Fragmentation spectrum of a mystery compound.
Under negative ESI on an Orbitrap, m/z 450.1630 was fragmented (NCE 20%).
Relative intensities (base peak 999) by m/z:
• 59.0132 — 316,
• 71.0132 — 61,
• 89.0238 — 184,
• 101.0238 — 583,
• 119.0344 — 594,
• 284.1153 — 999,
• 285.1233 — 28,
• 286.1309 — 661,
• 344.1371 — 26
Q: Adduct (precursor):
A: [M+HCOO]-
Q: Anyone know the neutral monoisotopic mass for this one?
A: 405.1648
Q: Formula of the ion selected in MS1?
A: C19H24N5O8-
Q: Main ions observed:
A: 286.1309 C14H16N5O2-, 284.1153 C14H14N5O2-, 119.0344 C4H7O4-
Q: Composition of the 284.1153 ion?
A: C14H14N5O2-
Q: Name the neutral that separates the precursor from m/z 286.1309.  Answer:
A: C5H8O6
Q: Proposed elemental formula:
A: C18H23N5O6
Q: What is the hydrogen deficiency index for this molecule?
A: 10
Q: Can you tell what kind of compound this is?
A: Organoheterocyclic compounds / Pteridines and derivatives
Q: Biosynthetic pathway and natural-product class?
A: Alkaloids / Pseudoalkaloids / pteridine alkaloids
Q: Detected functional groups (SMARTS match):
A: alcohol, aniline nitrogen, benzene ring, pyrimidine
Q: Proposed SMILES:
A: Cc1cc2nc3c(=O)[nH]c(=O)nc-3n(CC(O)C(O)C(O)CO)c2cc1N(C)C
Q: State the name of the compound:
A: Roseoflavin
Q: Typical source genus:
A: Streptomyces
